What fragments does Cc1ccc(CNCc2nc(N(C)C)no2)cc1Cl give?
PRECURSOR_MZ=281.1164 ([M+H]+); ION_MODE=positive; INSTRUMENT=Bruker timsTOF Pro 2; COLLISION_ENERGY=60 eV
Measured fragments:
77.0396 100
102.0471 13
103.0549 83
104.0623 44
139.0318 67
